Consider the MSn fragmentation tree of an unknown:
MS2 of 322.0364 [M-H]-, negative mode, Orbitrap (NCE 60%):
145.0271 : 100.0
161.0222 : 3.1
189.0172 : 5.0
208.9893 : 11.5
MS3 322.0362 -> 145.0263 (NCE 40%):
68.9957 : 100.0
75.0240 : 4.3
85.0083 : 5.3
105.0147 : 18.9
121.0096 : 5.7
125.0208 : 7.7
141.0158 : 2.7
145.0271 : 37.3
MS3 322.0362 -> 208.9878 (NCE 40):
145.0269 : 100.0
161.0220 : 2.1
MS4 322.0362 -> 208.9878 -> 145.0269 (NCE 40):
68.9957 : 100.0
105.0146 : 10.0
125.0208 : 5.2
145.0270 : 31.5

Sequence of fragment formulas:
C12H11F3NO4S- -(C5H7NO4S)-> C7H4F3-
1. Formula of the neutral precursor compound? C12H12F3NO4S
2. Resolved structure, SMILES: O=C(O)C1CCCN1S(=O)(=O)c1cccc(C(F)(F)F)c1
